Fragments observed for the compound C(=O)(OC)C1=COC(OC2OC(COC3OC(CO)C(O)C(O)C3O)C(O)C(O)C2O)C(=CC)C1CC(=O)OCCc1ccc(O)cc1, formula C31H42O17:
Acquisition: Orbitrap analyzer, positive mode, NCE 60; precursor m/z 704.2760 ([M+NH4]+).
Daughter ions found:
85.0281  4 (C4H5O2+); 91.0540  7 (C7H7+); 93.0696  10 (C7H9+); 95.0489  7 (C6H7O+); 103.0540  8 (C8H7+); 121.0646  100 (C8H9O+); 151.0387  3 (C8H7O3+); 165.0548  8 (C9H9O3+)
